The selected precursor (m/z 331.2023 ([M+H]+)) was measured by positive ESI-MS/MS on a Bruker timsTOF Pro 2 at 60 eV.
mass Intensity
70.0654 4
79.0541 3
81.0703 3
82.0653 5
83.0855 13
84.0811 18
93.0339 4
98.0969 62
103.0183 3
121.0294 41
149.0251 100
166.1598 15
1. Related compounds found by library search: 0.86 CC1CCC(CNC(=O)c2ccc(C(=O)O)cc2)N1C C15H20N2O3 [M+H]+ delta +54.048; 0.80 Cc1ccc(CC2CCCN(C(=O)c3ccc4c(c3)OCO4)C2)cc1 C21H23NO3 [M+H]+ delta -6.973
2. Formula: C19H26N2O3
3. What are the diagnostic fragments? 84.0811 = tetrahydropyridinium (piperidine type)
4. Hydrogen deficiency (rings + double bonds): 8
5. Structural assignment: O=C(O)c1ccc(C(=O)NC2CCN(CC3CCCC3)CC2)cc1
